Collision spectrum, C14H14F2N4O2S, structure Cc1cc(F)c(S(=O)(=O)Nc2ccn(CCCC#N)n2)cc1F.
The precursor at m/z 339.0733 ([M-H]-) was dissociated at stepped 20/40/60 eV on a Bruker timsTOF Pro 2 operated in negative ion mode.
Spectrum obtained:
339.0736 100 C14H13F2N4O2S-
127.0368 65 C7H5F2-
107.0309 31
272.0310 22 C10H8F2N3O2S-
190.9978 20 C7H5F2O2S-
252.0241 17
251.0178 15
187.0555 6
186.0463 4
82.0414 2 C3H4N3-
